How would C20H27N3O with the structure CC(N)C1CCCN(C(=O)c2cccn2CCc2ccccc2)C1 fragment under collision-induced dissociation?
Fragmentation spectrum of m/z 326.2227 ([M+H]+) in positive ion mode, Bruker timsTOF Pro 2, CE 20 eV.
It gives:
112.1128: 10 "C7H14N+" | 155.1187: 30 "C8H15N2O+" | 198.0920: 81 "C13H12NO+" | 309.1963: 5 "C20H25N2O+" | 326.2232: 100 "C20H28N3O+"
